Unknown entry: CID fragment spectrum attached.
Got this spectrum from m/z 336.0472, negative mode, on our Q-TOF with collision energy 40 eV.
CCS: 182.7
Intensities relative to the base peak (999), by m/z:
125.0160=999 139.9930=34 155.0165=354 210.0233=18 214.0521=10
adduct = [M-H]-
formula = C16H16ClNO3S
smiles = S(C)(=O)(=O)c1ccc(CNC(=O)Cc2ccc(Cl)cc2)cc1
